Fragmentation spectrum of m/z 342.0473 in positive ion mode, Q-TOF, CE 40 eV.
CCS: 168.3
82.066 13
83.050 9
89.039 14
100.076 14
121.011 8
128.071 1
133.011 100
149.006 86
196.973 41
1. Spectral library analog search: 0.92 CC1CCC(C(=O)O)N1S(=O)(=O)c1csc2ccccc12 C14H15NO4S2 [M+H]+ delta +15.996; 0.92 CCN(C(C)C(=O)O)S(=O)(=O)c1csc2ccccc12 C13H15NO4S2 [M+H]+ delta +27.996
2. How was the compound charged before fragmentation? [M+H]+
3. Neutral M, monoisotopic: 341.0392
4. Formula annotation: C14H15NO5S2
5. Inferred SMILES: O=C(O)C(NS(=O)(=O)c1csc2ccccc12)C1CCOC1
